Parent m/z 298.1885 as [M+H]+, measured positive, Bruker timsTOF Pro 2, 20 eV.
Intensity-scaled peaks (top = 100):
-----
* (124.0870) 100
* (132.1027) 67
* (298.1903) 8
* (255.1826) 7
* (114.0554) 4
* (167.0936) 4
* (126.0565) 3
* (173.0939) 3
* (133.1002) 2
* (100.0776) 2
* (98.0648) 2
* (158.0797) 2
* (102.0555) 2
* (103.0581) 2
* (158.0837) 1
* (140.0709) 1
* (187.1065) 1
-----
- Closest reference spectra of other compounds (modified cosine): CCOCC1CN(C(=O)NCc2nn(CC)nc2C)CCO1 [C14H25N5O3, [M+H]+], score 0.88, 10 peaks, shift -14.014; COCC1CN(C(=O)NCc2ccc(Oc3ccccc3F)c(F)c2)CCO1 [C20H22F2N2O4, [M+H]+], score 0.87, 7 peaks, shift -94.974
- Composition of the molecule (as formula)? C13H23N5O3
- Record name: N-[(2-ethyl-5-methyl-2H-1,2,3-triazol-4-yl)methyl]-2-(methoxymethyl)morpholine-4-carboxamide
- What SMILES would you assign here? CCn1nc(C)c(CNC(=O)N2CCOC(COC)C2)n1
